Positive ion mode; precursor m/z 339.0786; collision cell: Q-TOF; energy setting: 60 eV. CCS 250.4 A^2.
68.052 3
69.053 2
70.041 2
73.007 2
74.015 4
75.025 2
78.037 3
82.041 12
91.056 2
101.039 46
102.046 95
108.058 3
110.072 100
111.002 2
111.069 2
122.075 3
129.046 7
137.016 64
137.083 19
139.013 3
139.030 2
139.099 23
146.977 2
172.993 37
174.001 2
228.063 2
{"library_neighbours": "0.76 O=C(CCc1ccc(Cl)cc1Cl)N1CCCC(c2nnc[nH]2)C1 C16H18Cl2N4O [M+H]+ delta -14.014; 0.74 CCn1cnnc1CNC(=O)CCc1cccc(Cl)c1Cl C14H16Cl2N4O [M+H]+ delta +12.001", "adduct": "[M+H]+", "formula": "C15H16Cl2N4O", "smiles": "CC(C(=O)N1CCC(c2nnc[nH]2)C1)c1ccc(Cl)c(Cl)c1"}
